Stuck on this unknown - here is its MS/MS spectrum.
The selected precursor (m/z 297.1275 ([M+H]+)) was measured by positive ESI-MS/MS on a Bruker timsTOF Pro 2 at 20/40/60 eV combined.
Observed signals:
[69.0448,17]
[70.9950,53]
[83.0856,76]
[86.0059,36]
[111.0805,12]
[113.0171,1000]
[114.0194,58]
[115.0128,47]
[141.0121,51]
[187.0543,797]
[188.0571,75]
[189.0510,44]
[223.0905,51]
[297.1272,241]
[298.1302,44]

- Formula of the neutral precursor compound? C14H20N2O3S
- Structural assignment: CCOC(=O)Cc1csc(NC(=O)CC2CCCC2)n1
